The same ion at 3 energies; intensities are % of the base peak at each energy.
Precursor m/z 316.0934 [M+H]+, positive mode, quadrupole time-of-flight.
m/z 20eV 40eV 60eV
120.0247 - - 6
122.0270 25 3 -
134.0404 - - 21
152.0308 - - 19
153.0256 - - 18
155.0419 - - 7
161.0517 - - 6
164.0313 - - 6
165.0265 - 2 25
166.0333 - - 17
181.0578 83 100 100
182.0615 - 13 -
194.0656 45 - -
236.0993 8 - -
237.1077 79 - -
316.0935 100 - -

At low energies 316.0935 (C13H16F2N3O2S+) dominates the spectrum; 181.0578 (C9H7F2N2+) does so at high energies.
Fragments	237.1077 C12H13F2N3+, 181.0578 C9H7F2N2+, 165.0265 C8H3F2N2+, 153.0256 C7H3F2N2+, 152.0308 C8H4F2N+, 134.0404 C8H5FN+, 122.0270 C3H8NO2S+
Formula	C13H15F2N3O2S
Smiles	CC1CN(c2c(F)cc(C#N)cc2F)CCN1S(C)(=O)=O
